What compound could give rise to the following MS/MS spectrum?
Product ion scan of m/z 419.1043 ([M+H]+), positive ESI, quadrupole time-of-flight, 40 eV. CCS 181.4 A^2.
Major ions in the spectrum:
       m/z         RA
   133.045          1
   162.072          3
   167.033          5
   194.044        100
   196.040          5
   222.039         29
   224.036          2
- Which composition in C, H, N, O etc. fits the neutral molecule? C21H17F3N2O2S
- Give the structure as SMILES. Cc1sc(=O)n(CC(=O)N2CCCc3c(F)cc(F)cc32)c1-c1ccc(F)cc1
